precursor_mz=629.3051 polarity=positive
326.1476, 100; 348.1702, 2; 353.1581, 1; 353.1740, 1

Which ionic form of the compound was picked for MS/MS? [2M+Na]+
Give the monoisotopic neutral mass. 303.1583
Formula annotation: C16H21N3O3
Which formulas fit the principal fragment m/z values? 326.1476 C16H21N3NaO3+
Which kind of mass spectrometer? Bruker timsTOF Pro 2
Energy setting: stepped 20/40/60 eV
Collision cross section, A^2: 244.3
